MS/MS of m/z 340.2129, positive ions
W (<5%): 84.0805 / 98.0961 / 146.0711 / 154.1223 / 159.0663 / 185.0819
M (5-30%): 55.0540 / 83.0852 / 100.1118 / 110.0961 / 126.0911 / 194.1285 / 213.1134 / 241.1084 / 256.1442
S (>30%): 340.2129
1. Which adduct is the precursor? [M+H]+
2. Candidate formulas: C19H33NS2 (+0.5 ppm), C19H25N5O (-0.8 ppm), C16H26FN5O2 (-4.2 ppm); 10 CHNOPSFCl formulas within 5 ppm
3. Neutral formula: C19H25N5O
4. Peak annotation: 241.1084 C13H13N4O+, 213.1134 C12H13N4+, 185.0819 C10H9N4+, 126.0911 C7H12NO+, 110.0961 C7H12N+, 100.1118 C6H14N+, 83.0852 C6H11+, 55.0540 C4H7+
5. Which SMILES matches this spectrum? CC1CCCN(C(=O)C2CCCN(c3cnc4nccnc4c3)C2)C1
6. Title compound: 3-(3-METHYLPIPERIDINE-1-CARBONYL)-1-{PYRIDO[2,3-B]PYRAZIN-7-YL}PIPERIDINE
7. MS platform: Orbitrap ID-X
8. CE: merged NCE 20/45/60
